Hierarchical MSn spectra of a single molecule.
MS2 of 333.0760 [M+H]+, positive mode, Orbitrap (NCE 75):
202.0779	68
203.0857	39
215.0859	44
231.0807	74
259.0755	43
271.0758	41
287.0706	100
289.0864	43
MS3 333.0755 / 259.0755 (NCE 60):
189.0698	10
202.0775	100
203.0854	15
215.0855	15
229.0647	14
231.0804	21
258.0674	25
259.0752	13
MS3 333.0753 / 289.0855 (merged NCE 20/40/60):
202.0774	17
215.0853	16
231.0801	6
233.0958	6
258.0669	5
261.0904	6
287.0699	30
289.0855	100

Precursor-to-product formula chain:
C20H13O5+, minus C2H2O3 gives C18H11O2+
C20H13O5+, minus CO2 gives C19H13O3+
{"formula": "C20H12O5", "smiles": "O=C1OC2(c3ccc(O)cc3Oc3cc(O)ccc32)c2ccccc21", "name": "fluorescein"}
